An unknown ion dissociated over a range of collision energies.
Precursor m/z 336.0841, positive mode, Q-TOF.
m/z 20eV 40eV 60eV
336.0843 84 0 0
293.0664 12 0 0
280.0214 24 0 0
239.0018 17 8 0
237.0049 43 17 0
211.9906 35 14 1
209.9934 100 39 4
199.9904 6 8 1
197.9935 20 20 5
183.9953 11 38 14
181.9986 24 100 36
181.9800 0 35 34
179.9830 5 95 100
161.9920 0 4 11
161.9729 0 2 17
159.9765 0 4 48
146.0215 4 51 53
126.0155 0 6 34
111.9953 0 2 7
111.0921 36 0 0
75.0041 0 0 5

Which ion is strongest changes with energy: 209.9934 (C7H4ClF3NO+) at the low end, 179.9830 (C6H2ClF3N+) at the high end.
Adduct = [M+H]+
Fragments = 280.0214 C8H6ClF3N5O+; 209.9934 C7H4ClF3NO+; 197.9935 C6H4ClF3NO+; 181.9986 C6H4ClF3N+; 179.9830 C6H2ClF3N+; 161.9920 C6H3ClF2N+; 159.9765 C6HClF2N+; 146.0215 C6H3F3N+
Formula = C12H13ClF3N5O
Smiles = c1c(C(F)(F)F)cc(Cl)c(=O)n1Cc1nnnn1CCCC
